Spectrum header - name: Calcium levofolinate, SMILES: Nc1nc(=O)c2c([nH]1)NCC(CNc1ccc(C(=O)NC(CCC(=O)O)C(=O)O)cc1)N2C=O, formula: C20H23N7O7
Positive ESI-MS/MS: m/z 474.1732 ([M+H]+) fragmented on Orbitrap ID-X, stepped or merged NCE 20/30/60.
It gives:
106.065 (4, C7H8N+), 113.046 (4), 120.044 (70, C7H6NO+), 134.060 (14, C8H8NO+), 140.057 (4, C4H6N5O+), 152.057 (9, C5H6N5O+), 158.060 (2, C10H8NO+), 163.062 (7, C7H7N4O+), 165.065 (12, C6H7N5O+), 166.072 (94, C6H8N5O+), 167.044 (10), 167.075 (2), 178.073 (3, C7H8N5O+), 180.088 (32, C7H10N5O+), 208.083 (57, C8H10N5O2+), 271.131 (6, C13H15N6O+), 299.126 (10, C14H15N6O2+), 317.137 (4), 327.120 (100, C15H15N6O3+), 345.131 (9, C15H17N6O4+)
